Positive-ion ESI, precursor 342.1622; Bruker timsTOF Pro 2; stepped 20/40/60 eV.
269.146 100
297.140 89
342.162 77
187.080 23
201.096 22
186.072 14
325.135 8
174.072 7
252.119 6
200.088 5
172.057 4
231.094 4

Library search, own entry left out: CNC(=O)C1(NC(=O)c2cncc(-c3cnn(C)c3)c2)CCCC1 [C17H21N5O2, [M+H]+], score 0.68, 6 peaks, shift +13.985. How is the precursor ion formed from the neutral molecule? [M+H]+. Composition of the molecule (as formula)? C19H20FN3O2. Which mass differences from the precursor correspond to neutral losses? H3N (ammonia) to 325.135, CH3NO (formamide (or NH3 + CO)) to 297.140. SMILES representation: NC(=O)C1(NC(=O)c2cc(C3CC3)nc3ccc(F)cc23)CCCC1.
